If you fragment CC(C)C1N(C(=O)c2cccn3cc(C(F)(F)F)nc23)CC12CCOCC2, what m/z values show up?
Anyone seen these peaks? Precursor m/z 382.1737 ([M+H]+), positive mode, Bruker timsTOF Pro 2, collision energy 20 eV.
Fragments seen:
m/z 242.0542:100(C10H7F3N3O+) 382.1743:95(C19H23F3N3O2+) 230.0541:18(C9H7F3N3O+) 326.1118:13(C15H15F3N3O2+) 213.0280:13(C9H4F3N2O+) 153.1281:7(C10H17O+) 152.1438:4(C10H18N+) 109.1016:4(C8H13+) 364.1641:4(C19H21F3N3O+) 97.0653:4(C6H9O+) 296.1018:2(C14H13F3N3O+) 135.1174:2.
